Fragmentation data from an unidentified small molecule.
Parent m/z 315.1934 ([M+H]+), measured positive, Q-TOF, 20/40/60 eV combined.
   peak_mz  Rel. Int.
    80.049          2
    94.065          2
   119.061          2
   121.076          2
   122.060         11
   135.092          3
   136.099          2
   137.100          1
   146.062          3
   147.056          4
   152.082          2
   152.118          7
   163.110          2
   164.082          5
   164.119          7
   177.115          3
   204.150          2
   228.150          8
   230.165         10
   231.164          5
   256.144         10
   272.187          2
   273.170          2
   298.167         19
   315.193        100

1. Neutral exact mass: 314.1855
2. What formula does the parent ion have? C16H23N6O+
3. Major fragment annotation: 298.167 C16H20N5O+, 164.119 C9H14N3+, 164.082 C8H10N3O+, 152.118 C8H14N3+, 147.056 C8H7N2O+
4. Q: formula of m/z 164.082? C8H10N3O+
5. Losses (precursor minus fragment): H3N (ammonia) to 298.167
6. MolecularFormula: C16H22N6O
7. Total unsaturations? 9
8. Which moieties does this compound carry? phenol; aniline nitrogen; pyrrolidine; pyrimidine
9. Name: 2-amino-6-[1-(2,6-diethylpyrimidin-4-yl)pyrrolidin-3-yl]pyrimidin-4-ol
10. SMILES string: Nc1nc(O)cc(C2CCN(c3cc(CC)nc(CC)n3)C2)n1
